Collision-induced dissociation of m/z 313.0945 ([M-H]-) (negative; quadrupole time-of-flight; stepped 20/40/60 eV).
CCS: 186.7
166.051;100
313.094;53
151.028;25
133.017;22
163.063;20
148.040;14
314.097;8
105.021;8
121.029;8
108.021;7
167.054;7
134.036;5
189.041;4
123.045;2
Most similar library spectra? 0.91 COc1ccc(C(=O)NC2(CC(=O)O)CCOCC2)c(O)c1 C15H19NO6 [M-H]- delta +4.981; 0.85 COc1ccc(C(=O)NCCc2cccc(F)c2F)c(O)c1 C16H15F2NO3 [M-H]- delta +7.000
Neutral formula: C15H14N4O4
Annotated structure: c1c(OC)ccc(C(=O)NCc2nc(-c3ccco3)n[nH]2)c1O
